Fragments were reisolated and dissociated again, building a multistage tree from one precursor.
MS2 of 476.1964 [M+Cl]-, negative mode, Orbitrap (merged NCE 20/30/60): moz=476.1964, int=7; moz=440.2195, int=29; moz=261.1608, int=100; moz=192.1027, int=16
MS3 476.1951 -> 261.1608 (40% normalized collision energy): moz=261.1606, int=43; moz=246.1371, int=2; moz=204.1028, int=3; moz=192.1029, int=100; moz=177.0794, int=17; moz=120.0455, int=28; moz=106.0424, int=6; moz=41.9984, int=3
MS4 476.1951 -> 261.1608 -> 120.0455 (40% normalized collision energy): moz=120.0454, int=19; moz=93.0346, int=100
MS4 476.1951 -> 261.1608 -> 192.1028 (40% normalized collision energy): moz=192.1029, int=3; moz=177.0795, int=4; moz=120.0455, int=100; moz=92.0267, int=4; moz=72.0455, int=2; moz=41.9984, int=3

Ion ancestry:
C24H31ClN3O5- -(C9H10ClNO3)-> C15H21N2O2- -(C8H15NO)-> C7H6NO-
C24H31ClN3O5- -(C9H10ClNO3)-> C15H21N2O2- -(C4H7N)-> C11H14NO2-
Q: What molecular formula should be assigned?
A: C24H31N3O5
Q: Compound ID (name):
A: N1-(3,5-DIMETHOXYPHENYL)-N3-[(3-METHOXYPHENYL)METHYL]-3-METHYLPIPERIDINE-1,3-DICARBOXAMIDE
Q: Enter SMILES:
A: COc1cccc(CNC(=O)C2(C)CCCN(C(=O)Nc3cc(OC)cc(OC)c3)C2)c1
